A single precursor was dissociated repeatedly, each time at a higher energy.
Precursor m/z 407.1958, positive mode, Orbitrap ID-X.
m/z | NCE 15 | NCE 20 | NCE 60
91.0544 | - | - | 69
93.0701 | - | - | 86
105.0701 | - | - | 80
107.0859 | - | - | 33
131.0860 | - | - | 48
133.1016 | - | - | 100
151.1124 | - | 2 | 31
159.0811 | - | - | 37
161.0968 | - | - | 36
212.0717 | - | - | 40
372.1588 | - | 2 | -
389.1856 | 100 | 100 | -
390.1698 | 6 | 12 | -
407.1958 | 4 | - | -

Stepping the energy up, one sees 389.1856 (C24H25N2O3+) lose its lead to 133.1016 (C10H13+).
1. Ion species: [M+H]+
2. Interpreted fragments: 390.1698 C24H24NO4+; 389.1856 C24H25N2O3+; 212.0717 C13H10NO2+; 161.0968 C11H13O+; 159.0811 C11H11O+; 151.1124 C10H15O+; 133.1016 C10H13+; 131.0860 C10H11+
3. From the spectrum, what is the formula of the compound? C24H26N2O4
4. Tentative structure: C12(C(=O)Nc3ccc(Oc4cccc(C(N)=O)c4)cc3)CC3CC(CC(O)(C3)C1)C2
